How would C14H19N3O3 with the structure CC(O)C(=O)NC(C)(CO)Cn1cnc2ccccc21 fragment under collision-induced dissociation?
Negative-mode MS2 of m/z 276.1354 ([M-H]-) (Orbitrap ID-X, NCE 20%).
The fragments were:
**major (above 30% of base peak)** 88.040,117.045,276.134
**moderate (5-30%)** 204.113
**minor (below 5%)** 167.081
